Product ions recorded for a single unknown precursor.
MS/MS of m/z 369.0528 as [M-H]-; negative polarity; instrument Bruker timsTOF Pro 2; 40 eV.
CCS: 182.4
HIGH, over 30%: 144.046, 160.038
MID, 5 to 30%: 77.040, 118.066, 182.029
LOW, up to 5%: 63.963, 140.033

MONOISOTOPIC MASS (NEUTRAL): 370.0599
Deduce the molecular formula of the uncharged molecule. C16H13F3N2O3S
Contained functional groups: sulfone; urea; benzene ring; trifluoromethyl
Putative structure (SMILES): O=C(Nc1ccc(C(F)(F)F)cc1)NC1CS(=O)(=O)c2ccccc21
